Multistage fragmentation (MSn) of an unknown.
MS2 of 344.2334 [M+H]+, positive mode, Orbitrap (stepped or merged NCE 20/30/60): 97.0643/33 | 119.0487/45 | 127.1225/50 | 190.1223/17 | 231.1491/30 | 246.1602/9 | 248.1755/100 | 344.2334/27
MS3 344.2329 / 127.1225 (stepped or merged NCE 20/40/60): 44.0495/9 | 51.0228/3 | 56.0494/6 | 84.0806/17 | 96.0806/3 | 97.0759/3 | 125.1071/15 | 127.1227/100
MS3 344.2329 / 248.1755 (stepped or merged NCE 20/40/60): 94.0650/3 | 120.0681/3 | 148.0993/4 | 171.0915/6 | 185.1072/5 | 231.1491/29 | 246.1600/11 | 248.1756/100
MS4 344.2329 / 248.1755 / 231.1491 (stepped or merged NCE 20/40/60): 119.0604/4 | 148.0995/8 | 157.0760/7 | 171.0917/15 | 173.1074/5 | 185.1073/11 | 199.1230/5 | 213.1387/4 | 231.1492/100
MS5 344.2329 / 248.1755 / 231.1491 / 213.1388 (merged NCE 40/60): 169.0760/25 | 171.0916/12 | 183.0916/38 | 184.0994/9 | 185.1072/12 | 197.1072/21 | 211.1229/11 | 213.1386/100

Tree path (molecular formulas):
C20H30N3O2+, minus C6H8O gives C14H22N3O+, minus H3N gives C14H19N2O+, minus H2O gives C14H17N2+
{"formula": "C20H29N3O2", "smiles": "CC1(C)CC1C(=O)N1CCC(c2nccc(C3CCOCC3)n2)CC1"}
